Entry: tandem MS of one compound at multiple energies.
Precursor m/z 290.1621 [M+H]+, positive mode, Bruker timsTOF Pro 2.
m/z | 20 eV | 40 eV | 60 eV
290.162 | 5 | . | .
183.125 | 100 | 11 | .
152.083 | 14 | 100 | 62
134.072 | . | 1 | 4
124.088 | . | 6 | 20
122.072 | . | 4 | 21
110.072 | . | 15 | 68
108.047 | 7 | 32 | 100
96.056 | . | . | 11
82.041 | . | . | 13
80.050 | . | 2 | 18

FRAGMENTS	183.125 C8H15N4O+, 152.083 C7H10N3O+, 124.088 C6H10N3+, 122.072 C6H8N3+, 110.072 C5H8N3+, 96.056 C4H6N3+, 82.041 C3H4N3+, 80.050 C5H6N+
FORMULA	C14H19N5O2
NAME	N,4-dimethyl-N-{[(2S,3S)-3-(1H-1,2,4-triazol-5-yl)oxolan-2-yl]methyl}-1H-pyrrole-3-carboxamide
SMILES	CN(CC1OCCC1c1ncn[nH]1)C(=O)c1c[nH]cc1C
